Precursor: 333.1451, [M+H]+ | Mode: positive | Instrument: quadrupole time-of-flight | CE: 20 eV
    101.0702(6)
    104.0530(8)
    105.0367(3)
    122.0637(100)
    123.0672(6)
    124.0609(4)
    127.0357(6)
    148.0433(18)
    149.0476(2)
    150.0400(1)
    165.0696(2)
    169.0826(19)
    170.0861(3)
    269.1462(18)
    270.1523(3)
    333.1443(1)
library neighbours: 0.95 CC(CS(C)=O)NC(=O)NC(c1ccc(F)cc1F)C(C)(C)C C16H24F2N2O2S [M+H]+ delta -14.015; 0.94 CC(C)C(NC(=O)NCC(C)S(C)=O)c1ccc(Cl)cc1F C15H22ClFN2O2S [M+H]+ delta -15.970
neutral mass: 332.1370
formula: C15H22F2N2O2S
precursor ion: C15H23F2N2O2S+
fragments: 169.0826 C10H11F2+, 148.0433 C5H10NO2S+, 122.0637 C4H12NOS+
smiles: S(C)(=O)CC(C)NC(=O)NC(c1ccc(F)cc1F)C(C)C
